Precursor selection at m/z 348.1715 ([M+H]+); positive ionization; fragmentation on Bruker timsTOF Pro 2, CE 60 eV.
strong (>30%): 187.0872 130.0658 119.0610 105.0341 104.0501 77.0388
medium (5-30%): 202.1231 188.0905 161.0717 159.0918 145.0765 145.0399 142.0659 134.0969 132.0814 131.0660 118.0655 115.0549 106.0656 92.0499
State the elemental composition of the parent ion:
C21H22N3O2+
MS2 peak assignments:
187.0872 C11H11N2O+, 119.0610 C7H7N2+, 77.0388 C6H5+
What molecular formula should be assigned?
C21H21N3O2
Putative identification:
1-(3-methyl-2,3-dihydro-1H-indol-1-yl)-4-(5-phenyl-1,3,4-oxadiazol-2-yl)butan-1-one
Connectivity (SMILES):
CC1CN(C(=O)CCCc2nnc(-c3ccccc3)o2)c2ccccc21
